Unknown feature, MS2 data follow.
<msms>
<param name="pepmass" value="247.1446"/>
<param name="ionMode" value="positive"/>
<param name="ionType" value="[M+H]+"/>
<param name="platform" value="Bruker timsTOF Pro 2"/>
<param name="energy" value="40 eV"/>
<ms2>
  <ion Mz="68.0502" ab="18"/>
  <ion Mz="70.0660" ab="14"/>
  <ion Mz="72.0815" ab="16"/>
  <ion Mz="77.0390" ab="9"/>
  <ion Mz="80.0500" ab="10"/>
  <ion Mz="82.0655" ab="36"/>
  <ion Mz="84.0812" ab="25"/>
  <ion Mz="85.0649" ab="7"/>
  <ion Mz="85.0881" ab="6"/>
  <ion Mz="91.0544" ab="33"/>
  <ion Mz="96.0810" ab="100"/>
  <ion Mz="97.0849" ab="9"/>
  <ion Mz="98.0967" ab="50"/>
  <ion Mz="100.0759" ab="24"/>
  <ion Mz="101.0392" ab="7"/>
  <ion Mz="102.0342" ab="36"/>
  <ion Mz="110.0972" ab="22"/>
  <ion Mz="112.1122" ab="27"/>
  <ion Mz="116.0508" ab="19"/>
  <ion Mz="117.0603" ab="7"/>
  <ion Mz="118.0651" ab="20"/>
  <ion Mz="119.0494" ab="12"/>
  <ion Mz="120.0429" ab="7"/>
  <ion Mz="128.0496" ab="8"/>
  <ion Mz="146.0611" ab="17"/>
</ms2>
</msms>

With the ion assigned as [M+H]+, the free molecule has mass 247.1446 - 1.0073 = 246.1373.
Exam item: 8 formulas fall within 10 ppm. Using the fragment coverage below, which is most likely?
C7H18N8S -0.8 ppm, 78%
C14H18N2O2 +2.0 ppm, 96%
C11H19FN2O3 -2.6 ppm, 73%
C9H19ClN6 +5.5 ppm, 71%
C7H15FN8O +8.3 ppm, 90%
Selected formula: C14H18N2O2 (error +2.0 ppm, RDBE 7).
Peak-by-peak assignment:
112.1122 C7H14N+, loss of C7H5NO2
102.0342 C7H4N+, loss of C7H15NO2
98.0967 C6H12N+, loss of C8H7NO2
96.0810 C6H10N+, loss of C8H9NO2
91.0544 C7H7+, loss of C7H12N2O2
84.0812 C5H10N+, loss of C9H9NO2
82.0655 C5H8N+, loss of C9H11NO2
Fragment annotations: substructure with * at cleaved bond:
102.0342 *c1ccc(C#N)cc1
Best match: CC1OCCC1NCCOc1ccc(C#N)cc1 [C14H18N2O2]
